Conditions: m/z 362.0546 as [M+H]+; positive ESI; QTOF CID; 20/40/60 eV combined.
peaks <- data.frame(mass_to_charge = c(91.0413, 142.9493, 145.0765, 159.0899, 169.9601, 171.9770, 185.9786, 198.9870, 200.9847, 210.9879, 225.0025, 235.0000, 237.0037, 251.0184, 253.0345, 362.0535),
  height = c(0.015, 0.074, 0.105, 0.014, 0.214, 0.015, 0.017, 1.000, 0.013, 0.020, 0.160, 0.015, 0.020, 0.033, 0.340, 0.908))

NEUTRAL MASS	361.0460
FORMULA	C13H20BrN3O2S
FRAGMENTS	253.0345 C11H14BrN2+; 198.9870 C7H8BrN2+; 169.9601 C6H5BrN+
GROUPS	sulfonamide, pyridine, piperidine, aryl bromide
SMILES	CCS(=O)(=O)NC1CCN(c2ccc(Br)c(C)n2)CC1
